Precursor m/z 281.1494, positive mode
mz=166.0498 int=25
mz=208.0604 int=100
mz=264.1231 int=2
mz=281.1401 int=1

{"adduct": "[M+H]+", "formula": "C14H20N2O4", "fragments": "208.0604 C10H10NO4+", "smiles": "CC(C)(C)OC(=O)Nc1ccc(C(N)CC(=O)O)cc1", "instrument": "Orbitrap ID-X", "collision_energy": "NCE 20%"}
